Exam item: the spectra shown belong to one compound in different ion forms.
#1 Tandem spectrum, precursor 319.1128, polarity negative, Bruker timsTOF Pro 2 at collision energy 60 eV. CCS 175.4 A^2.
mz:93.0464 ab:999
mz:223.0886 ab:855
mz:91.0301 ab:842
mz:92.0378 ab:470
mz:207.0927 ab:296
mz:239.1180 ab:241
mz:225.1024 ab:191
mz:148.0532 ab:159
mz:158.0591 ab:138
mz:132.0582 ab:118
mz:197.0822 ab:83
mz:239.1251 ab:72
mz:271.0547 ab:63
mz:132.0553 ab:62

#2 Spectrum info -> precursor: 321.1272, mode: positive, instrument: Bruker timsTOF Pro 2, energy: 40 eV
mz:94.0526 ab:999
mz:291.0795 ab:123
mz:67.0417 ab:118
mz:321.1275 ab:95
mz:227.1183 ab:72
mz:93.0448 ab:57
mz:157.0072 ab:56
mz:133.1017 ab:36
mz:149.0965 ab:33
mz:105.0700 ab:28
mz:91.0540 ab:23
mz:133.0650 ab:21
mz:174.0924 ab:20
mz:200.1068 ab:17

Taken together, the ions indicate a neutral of 320.1201 from 319.1128 as [M-H]-; 320.1199 from 321.1272 as [M+H]+.
Anyone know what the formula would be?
C16H20N2O3S
Fragment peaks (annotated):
from the [M-H]- precursor, 271.0547 C14H11N2O2S-, 93.0464 C5H5N2-, 92.0378 C5H4N2-, 91.0301 C5H3N2-
Structure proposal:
COc1ccc(S(=O)(=O)Nc2cccnc2)cc1C(C)(C)C
